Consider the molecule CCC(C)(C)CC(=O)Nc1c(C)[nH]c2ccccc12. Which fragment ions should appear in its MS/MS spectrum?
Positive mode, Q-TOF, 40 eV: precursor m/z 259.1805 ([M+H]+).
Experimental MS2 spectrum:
mass | 71.0857 | 103.0547 | 120.0812 | 130.0657 | 132.0687 | 147.0925
Rel. Int. | 5 | 5 | 4 | 100 | 25 | 28
Collision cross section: 164.5
